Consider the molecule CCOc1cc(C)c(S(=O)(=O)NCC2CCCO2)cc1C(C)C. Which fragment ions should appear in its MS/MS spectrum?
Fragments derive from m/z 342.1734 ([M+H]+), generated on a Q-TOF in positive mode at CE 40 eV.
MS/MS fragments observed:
>30% | 149.0965	121.1014
5-30% | 105.0701	131.0859	165.0912	91.0541	93.0698	121.0648	177.1277	84.0808	116.0622
<5% | 119.0860
CCS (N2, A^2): 184.5
